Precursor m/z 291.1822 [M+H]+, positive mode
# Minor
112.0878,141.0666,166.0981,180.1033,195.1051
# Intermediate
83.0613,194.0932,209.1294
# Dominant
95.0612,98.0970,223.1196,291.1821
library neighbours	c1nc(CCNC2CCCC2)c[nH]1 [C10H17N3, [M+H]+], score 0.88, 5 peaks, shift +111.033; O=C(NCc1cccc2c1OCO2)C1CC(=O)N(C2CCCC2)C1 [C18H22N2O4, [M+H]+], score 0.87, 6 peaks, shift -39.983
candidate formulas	C8H22N10S (-0.1 ppm), C15H22N4O2 (+2.2 ppm), C10H23ClN8 (+5.2 ppm), C10H22F4N4O (+6.7 ppm), C12H26N4O2S (-9.4 ppm); 11 CHNOPSFCl formulas within 10 ppm
formula	C15H22N4O2
fragments	223.1196 C10H15N4O2+; 194.0932 C9H12N3O2+; 98.0970 C6H12N+; 95.0612 C5H7N2+; 83.0613 C4H7N2+
smiles	Cn1nccc1CNC(=O)C1CC(=O)N(C2CCCC2)C1
instrument	Bruker timsTOF Pro 2
collision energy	20 eV
ccs	170.1
